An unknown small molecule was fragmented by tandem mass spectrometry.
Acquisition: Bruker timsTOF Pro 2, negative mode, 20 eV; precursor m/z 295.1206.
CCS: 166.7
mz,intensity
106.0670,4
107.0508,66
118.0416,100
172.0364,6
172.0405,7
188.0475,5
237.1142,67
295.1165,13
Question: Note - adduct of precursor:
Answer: [M-H]-
Question: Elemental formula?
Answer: C16H16N4O2
Question: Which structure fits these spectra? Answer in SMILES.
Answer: Cc1cccc(OCC(=O)NCc2nnc3ccccn23)c1
